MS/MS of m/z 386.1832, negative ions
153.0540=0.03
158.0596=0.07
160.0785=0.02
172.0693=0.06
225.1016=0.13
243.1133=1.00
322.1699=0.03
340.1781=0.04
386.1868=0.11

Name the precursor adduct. [M+HCOO]-
Molecule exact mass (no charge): 341.1852
Candidate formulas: C14H28FNO7 (0.0 ppm), C18H23N5O2 (-0.5 ppm), C15H27ClF3N3 (+1.3 ppm), C13H23F4N5O (+3.3 ppm), C14H31NO6S (-6.5 ppm); 29 CHNOPSFCl formulas within 10 ppm
Suggest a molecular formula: C18H23N5O2
Which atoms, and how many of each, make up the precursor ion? C19H24N5O4-
Which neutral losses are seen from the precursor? CH2O2 (formic acid from the adduct) to 340.1781
Compound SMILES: Cn1cnnc1CC1(O)CCCN(C(=O)c2cccnc2C2CC2)C1
Instrument: Bruker timsTOF Pro 2
Energy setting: 20/40/60 eV combined
Collision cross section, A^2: 189.0
